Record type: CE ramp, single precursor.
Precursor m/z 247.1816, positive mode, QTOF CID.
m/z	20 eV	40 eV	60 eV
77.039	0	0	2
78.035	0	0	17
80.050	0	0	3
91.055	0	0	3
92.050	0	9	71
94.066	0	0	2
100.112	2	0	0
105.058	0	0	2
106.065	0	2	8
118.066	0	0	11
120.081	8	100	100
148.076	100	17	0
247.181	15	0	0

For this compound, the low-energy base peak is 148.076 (C9H10NO+) and the high-energy base peak is 120.081 (C8H10N+).
Which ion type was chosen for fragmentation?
[M+H]+
Give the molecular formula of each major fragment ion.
148.076 C9H10NO+; 120.081 C8H10N+; 118.066 C8H8N+; 92.050 C6H6N+; 78.035 C5H4N+
Q: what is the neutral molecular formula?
C15H22N2O
Give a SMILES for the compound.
CN(C(=O)CCCc1ccccn1)C1CCCC1
Identify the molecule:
N-cyclopentyl-N-methyl-4-(pyridin-2-yl)butanamide
